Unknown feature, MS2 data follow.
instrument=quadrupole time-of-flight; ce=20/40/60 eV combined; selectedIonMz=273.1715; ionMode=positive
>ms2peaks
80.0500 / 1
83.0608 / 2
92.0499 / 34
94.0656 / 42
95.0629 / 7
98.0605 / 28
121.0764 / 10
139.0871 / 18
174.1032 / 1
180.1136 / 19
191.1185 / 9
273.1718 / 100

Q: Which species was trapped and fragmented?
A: [M+H]+
Q: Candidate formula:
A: C15H20N4O
Q: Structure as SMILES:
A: Cc1cnn(CC2CN(Cc3cccnc3)CCO2)c1
Q: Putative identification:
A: 2-[(4-methyl-1H-pyrazol-1-yl)methyl]-4-[(pyridin-3-yl)methyl]morpholine
